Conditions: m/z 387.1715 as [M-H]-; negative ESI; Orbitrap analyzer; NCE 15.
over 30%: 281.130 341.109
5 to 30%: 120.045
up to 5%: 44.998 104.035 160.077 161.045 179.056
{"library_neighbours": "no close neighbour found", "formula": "C24H24N2O3", "precursor_ion": "C24H23N2O3-", "fragments": "281.130 C17H17N2O2-; 120.045 C7H6NO-"}
